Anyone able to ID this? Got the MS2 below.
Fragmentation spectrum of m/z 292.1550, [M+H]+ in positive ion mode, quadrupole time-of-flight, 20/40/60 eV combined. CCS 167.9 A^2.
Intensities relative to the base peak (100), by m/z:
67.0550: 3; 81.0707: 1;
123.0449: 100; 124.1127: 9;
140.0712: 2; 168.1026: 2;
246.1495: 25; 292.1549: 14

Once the [M+H]+ adduct is accounted for, M = 292.1550 - 1.0073 = 291.1477 Da.
Filtering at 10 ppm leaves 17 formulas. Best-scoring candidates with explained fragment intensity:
C9H21N7O2S -0.1 ppm, 100%
C16H21NO4 +2.3 ppm, 100%
C10H22N5O3P +5.8 ppm, 100%
C9H18FN7O3 +7.6 ppm, 100%
Rather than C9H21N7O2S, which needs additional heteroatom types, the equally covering C16H21NO4 is selected (+2.3 ppm, RDBE 7).
Main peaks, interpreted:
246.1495 C15H20NO2+, loss of formic acid (or H2O + CO) (CH2O2)
124.1127 C8H14N+, loss of C8H8O4
123.0449 C7H7O2+, loss of C9H15NO2
Fragment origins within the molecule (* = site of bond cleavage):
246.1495 *C1CC2CCCCC2N1C(=O)c1cc(C)c(C)o1
124.1127 *C1CC2CCCCC2N1*
123.0449 *C(=O)c1cc(C)c(C)o1
The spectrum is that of 1-(4,5-dimethylfuran-2-carbonyl)-octahydro-1H-indole-2-carboxylic acid, C16H21NO4, SMILES Cc1cc(C(=O)N2C(C(=O)O)CC3CCCCC32)oc1C.
